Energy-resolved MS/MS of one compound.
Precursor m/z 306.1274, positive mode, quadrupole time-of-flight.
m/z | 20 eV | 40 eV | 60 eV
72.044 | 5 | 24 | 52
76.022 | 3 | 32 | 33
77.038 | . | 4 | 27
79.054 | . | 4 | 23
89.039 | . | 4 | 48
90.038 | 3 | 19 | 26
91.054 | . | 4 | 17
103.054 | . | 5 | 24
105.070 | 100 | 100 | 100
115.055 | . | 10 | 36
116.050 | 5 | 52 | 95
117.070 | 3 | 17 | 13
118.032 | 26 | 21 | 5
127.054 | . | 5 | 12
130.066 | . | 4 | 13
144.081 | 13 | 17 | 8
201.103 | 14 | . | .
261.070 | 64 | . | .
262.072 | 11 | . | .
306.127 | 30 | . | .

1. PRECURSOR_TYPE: [M+H]+
2. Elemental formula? C15H19N3O2S
3. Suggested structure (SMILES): CC(Cc1nnc(SCC(=O)N(C)C)o1)c1ccccc1
4. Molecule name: N,N-dimethyl-2-{[5-(2-phenylpropyl)-1,3,4-oxadiazol-2-yl]sulfanyl}acetamide
